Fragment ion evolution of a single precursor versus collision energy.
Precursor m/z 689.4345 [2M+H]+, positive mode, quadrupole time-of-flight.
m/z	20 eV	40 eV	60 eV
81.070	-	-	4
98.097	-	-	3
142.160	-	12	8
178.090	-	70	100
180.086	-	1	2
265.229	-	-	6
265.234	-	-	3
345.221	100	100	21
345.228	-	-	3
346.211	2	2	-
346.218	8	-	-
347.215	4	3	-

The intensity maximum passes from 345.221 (C17H33N2O3S+) at low energy to 178.090 (C7H16NO2S+) at high energy.
Which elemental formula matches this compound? C17H32N2O3S. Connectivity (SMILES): CC1(C)CCCC(CNC(=O)NC2CCCC(S(C)(=O)=O)C2)C1. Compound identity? 3-[(3,3-dimethylcyclohexyl)methyl]-1-(3-methanesulfonylcyclohexyl)urea.
